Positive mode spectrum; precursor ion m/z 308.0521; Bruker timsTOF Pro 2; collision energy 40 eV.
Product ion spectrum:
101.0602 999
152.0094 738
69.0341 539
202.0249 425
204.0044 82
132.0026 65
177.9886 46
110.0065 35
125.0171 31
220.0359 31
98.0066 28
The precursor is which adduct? [M+H]+
Which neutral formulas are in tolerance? C6H10F4N5O3P (-3.0 ppm), C10H11F2N3O4S (+3.2 ppm), C8H17Cl2FN3O2P (+9.4 ppm); 71 CHNOPSFCl formulas within 10 ppm
Determine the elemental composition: C10H11F2N3O4S
Determine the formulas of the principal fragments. 177.9886 C4H2F2N3OS+, 132.0026 C3H3FN3S+, 101.0602 C5H9O2+, 69.0341 C4H5O+
How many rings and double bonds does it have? 6
Inferred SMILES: COC(=O)C1CCC(C(=O)Nc2nnc(C(F)F)s2)O1
